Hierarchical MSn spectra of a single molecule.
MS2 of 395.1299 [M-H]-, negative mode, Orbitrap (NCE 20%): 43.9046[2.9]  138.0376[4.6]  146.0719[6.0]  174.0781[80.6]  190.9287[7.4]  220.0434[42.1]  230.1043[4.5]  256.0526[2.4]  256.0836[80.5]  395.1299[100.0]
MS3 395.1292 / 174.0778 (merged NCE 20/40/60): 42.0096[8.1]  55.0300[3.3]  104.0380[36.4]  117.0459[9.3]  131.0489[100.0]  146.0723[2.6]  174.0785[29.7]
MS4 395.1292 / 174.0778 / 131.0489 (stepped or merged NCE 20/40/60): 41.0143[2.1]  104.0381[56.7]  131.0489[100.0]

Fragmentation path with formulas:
C19H19N6O2S-, minus C11H11NO2S gives C8H8N5-, minus CH3N2 gives C7H5N3-
1. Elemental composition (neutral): C19H20N6O2S
2. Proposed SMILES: Cn1nnnc1-c1cccc(NC(=O)CCC(=O)N2CCc3sccc3C2)c1
